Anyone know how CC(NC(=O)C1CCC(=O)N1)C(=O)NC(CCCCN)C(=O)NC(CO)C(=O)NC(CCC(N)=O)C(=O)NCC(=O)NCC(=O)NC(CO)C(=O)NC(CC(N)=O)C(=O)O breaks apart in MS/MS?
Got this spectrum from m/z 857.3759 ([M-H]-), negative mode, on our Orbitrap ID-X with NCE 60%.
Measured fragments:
s (>30%): 198.0877	187.0830	184.0720	180.1135	180.0771	169.0725	130.0616	127.0507
